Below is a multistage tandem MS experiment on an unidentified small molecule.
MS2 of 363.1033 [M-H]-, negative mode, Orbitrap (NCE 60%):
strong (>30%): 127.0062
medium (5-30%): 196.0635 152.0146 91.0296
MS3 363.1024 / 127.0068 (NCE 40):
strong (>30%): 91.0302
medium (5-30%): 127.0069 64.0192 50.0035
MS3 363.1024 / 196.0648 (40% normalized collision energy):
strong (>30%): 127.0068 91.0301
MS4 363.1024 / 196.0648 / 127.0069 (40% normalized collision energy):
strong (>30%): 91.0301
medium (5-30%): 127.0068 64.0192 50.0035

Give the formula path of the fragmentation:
C17H17ClFN4O2-, minus C12H13FN2O2 gives C5H4ClN2-
C17H17ClFN4O2-, minus C8H6FNO2 gives C9H11ClN3-, minus C4H7N gives C5H4ClN2-
Molecular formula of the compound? C17H18ClFN4O2
2D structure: COc1ccc(NC(=O)N2CCN(c3ccncc3Cl)CC2)cc1F
